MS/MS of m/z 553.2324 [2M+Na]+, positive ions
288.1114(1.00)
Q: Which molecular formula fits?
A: C16H15N3O
Q: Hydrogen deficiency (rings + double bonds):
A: 11
Q: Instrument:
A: Bruker timsTOF Pro 2
Q: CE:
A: 20 eV
Q: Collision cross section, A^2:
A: 229.6
